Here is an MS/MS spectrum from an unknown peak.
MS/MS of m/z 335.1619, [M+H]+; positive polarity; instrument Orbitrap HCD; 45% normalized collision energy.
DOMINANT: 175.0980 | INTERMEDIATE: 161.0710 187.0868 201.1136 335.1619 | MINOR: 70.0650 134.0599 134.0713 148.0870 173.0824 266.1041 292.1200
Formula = C18H18N6O
Name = 2-(4-{3-methyl-3H-imidazo[4,5-b]pyridin-2-yl}piperazin-1-yl)-1,3-benzoxazole
Smiles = Cn1c(N2CCN(c3nc4ccccc4o3)CC2)nc2cccnc21
